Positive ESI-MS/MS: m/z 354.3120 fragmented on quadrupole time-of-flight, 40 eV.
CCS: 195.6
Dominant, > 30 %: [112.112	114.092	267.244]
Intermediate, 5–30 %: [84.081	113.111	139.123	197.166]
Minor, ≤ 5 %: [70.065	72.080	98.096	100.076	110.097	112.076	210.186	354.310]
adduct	[M+H]+
formula	C20H39N3O2
fragments	267.244 C16H31N2O+, 197.166 C11H21N2O+, 114.092 C6H12NO+, 112.112 C7H14N+, 84.081 C5H10N+
diagnostic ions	84.081 = tetrahydropyridinium (piperidine type)
rdbe	3
smiles	CC(C)(C)C1OCCC1CNC1CCN(CCN2CCOCC2)CC1
name	N-{[(2S,3R)-2-tert-butyloxolan-3-yl]methyl}-1-[2-(morpholin-4-yl)ethyl]piperidin-4-amine
